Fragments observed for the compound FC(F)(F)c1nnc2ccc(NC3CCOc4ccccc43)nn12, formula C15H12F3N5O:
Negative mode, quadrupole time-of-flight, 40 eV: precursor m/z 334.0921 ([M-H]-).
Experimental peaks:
Tall (above 30% of base peak): 306.061 [C13H7F3N5O-] 187.023 [C6H2F3N4-] | Medium (5-30%): 305.054 [C13H6F3N5O-] 304.047 [C13H5F3N5O-] 169.041 159.017 118.030 [C7H4NO-] 93.035 [C6H5O-] | Short (below 5%): 279.049 265.049 230.030 136.012
Ion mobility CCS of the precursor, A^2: 170.3
